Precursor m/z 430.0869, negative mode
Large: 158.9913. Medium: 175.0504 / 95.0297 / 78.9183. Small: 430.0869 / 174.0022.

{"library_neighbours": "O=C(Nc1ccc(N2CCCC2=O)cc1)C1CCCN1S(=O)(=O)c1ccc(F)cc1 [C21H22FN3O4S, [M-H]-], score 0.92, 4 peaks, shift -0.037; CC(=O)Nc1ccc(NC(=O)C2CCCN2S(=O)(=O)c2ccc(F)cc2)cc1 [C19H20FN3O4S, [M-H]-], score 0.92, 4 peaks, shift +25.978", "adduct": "[M-H]-", "formula": "C20H18FN3O5S", "precursor_ion": "C20H17FN3O5S-", "groups": "amide; imide; sulfonamide; benzene ring; pyrrolidine; aryl fluoride", "smiles": "O=S(=O)(c1ccc(F)cc1)N1CCCC1C(=O)Nc1cccc2c1C(=O)N(C)C2=O", "instrument": "Orbitrap ID-X", "collision_energy": "NCE 45%"}
